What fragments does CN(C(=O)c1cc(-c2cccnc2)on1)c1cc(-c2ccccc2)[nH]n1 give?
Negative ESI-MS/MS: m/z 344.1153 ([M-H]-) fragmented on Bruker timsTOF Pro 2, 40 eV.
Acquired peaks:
**dominant (above 30% of base peak)** 145.0408
**intermediate (5-30%)** 78.0355	102.0357	103.0299	128.0502	130.0299	168.0568	181.0644	181.0771	208.0526	209.0719	210.0675	210.0790	237.0671	260.1193	288.1149
CCS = 180.0
